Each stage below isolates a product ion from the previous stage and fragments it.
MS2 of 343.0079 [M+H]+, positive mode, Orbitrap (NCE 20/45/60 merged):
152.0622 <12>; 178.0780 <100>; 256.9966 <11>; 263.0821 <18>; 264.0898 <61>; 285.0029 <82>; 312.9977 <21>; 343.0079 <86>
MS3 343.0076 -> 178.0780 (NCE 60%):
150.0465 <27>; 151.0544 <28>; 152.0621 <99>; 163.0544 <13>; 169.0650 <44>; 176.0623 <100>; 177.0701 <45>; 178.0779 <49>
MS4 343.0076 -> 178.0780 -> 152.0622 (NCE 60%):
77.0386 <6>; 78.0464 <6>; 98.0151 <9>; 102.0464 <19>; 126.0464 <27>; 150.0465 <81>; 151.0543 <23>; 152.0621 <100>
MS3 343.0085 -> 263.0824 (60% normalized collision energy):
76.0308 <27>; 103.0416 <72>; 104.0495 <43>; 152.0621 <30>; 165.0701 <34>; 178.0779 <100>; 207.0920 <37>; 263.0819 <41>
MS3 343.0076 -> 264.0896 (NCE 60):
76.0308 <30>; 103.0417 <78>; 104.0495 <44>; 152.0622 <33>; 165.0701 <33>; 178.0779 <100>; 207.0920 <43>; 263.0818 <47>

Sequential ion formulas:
C16H12BrN2O2+ -(BrH)-> C16H11N2O2+
C16H12BrN2O2+ -(Br)-> C16H12N2O2+
Q: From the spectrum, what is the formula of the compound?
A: C16H11BrN2O2
Q: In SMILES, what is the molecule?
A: Brc1cccc(-c2cc(-c3ccc4c(c3)OCO4)[nH]n2)c1
